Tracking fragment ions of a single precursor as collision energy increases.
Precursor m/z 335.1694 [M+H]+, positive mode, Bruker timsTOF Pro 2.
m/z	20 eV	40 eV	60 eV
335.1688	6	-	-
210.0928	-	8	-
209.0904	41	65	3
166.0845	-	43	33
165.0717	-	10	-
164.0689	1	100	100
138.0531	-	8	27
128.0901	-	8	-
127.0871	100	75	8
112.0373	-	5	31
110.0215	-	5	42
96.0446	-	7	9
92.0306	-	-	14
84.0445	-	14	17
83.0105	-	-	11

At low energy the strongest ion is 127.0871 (C6H11N2O+), but at high energy 164.0689 (C7H9F3N+) outgrows it.
FRAGMENTS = 209.0904 C8H12F3N2O+; 166.0845 C7H11F3N+; 164.0689 C7H9F3N+; 138.0531 C5H7F3N+; 127.0871 C6H11N2O+; 112.0373 C3H5F3N+; 110.0215 C3H3F3N+; 92.0306 C3H4F2N+
FORMULA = C14H21F3N4O2
SMILES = Cc1cc(CN(C)C(=O)NCC2CCN(CC(F)(F)F)C2)no1
